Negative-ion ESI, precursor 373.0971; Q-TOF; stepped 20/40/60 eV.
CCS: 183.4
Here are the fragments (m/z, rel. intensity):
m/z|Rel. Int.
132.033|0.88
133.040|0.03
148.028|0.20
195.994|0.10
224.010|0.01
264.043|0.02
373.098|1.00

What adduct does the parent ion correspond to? [M-H]-
Molecular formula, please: C17H18N4O4S
Fragment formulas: 195.994 C7H4N2O3S-, 133.040 C7H5N2O-, 132.033 C7H4N2O-
Inferred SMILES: Cc1ncccc1OC1CCN(S(=O)(=O)c2ccc3[nH]c(=O)[nH]c3c2)C1
State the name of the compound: 5-({3-[(2-methylpyridin-3-yl)oxy]pyrrolidin-1-yl}sulfonyl)-2,3-dihydro-1H-1,3-benzodiazol-2-one
